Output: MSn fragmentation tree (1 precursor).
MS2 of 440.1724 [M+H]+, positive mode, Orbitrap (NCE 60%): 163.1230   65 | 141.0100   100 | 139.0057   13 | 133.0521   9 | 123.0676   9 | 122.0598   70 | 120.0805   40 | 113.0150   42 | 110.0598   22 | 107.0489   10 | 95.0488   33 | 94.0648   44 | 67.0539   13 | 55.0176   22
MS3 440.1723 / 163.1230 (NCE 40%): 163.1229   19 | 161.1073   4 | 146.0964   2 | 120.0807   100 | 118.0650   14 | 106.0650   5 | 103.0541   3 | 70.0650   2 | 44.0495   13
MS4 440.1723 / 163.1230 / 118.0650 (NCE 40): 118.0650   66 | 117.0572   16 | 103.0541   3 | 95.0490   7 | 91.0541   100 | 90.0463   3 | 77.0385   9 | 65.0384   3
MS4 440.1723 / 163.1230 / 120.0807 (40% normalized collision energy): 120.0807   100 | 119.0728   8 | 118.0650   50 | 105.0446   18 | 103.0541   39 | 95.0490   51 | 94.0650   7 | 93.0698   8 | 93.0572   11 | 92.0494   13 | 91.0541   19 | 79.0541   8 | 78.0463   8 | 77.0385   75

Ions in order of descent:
C24H27ClN3O3+, minus C14H12ClNO3 gives C10H15N2+, minus C2H7N gives C8H8N+
C24H27ClN3O3+, minus C14H12ClNO3 gives C10H15N2+, minus C2H5N gives C8H10N+
1. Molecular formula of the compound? C24H26ClN3O3
2. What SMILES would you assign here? O=C(COc1ccc(Cl)cc1)NCC(c1ccco1)N1CCN(c2ccccc2)CC1
